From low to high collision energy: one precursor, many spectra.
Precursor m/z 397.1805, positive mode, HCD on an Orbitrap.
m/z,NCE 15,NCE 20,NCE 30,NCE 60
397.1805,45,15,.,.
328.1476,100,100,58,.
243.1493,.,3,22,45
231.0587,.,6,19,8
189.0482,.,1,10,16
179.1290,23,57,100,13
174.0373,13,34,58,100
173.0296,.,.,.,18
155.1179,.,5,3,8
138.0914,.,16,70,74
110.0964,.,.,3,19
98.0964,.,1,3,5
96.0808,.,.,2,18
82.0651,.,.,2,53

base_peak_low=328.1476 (C18H22N3OS+); base_peak_high=174.0373 (C10H8NS+)
- What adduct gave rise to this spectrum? [M+H]+
- Formula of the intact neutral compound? C20H24N6OS
- In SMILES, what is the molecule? n1ccn(CC2CCN(CC(=O)NC(c3ccccc3)c3nccs3)CC2)n1
